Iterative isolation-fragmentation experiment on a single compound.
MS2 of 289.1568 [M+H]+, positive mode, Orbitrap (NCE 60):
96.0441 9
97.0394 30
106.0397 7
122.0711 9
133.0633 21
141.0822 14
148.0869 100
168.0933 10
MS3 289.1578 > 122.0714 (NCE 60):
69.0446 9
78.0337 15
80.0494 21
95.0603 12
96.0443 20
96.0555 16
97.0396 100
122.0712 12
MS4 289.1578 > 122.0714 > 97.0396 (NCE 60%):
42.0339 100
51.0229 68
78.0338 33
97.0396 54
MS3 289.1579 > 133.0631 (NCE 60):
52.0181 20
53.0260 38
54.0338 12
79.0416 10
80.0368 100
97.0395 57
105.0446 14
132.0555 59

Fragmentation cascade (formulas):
C14H18FN6+ -(C8H10FN3)-> C6H8N3+
Which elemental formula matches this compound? C14H17FN6. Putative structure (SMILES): CCc1ncnc(N2CCN(c3ncccn3)CC2)c1F.
